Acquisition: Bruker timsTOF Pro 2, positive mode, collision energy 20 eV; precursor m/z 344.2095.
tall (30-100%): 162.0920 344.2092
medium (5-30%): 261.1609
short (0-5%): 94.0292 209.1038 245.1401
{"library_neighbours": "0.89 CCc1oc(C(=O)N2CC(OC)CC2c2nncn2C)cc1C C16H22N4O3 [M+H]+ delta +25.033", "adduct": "[M+H]+", "neutral_mass": "343.2008", "formula": "C18H25N5O2", "precursor_ion": "C18H26N5O2+", "smiles": "COC1CC(c2nncn2C)N(C(=O)c2cccn2C2CCCC2)C1"}
